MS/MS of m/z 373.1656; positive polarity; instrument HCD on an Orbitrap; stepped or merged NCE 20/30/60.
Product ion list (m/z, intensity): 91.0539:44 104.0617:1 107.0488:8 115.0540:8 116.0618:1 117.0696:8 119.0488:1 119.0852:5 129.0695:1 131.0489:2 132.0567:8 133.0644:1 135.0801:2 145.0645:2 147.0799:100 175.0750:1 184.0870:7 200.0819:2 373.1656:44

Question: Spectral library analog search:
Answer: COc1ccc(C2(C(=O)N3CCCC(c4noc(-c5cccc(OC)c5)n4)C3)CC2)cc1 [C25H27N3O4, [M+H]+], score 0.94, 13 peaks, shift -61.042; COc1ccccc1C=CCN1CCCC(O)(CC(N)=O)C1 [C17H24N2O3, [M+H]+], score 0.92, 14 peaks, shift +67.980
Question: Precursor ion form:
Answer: [M+H]+
Question: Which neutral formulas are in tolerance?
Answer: C14H30ClFN4S2 (-0.3 ppm), C22H20N4O2 (-0.8 ppm), C13H28N2O8S (+4.5 ppm); 42 CHNOPSFCl formulas within 5 ppm
Question: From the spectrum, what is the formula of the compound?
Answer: C22H20N4O2
Question: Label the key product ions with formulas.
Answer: 147.0799 C10H11O+; 107.0488 C7H7O+; 91.0539 C7H7+
Question: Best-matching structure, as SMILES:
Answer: COc1ccc(C2(c3nc(-c4cccc(-c5ccnn5C)c4)no3)CC2)cc1
